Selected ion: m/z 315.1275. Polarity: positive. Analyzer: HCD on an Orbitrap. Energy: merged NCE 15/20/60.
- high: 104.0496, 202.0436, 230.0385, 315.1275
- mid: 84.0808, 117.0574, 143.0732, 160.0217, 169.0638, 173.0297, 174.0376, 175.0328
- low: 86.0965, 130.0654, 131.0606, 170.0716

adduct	[M+H]+
neutral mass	314.1201
precursor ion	C16H19N4OS+
fragments	230.0385 C11H8N3OS+, 202.0436 C10H8N3S+, 86.0965 C5H12N+, 84.0808 C5H10N+
neutral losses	C5H11N (piperidine) to 230.0385
diagnostic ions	84.0808 = tetrahydropyridinium (piperidine type)
formula	C16H18N4OS
rdbe	10
groups	amide; thioether; pyridine; piperidine
smiles	O=C(CSc1ccc(-c2ccncc2)nn1)N1CCCCC1
